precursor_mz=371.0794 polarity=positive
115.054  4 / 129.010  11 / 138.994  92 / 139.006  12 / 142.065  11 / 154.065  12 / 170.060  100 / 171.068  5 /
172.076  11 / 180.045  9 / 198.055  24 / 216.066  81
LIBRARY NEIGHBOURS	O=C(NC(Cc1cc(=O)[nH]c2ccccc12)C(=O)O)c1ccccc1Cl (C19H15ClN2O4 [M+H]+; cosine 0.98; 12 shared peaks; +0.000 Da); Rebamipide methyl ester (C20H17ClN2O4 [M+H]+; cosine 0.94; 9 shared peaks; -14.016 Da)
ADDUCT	[M+H]+
NEUTRAL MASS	370.0720
CANDIDATE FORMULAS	C19H15ClN2O4 (+0.2 ppm), C14H20F2O5S2 (+0.3 ppm), C8H21F2N4O4PS2 (+3.1 ppm); 79 CHNOPSFCl formulas within 5 ppm
FORMULA	C19H15ClN2O4
FRAGMENTS	216.066 C12H10NO3+, 170.060 C11H8NO+, 138.994 C7H4ClO+
NAME	rebamipide
SMILES	c1cccc2[nH]c(=O)cc(CC(NC(=O)c3ccc(Cl)cc3)C(=O)O)c12
INSTRUMENT	Orbitrap ID-X
COLLISION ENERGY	60% (normalized)
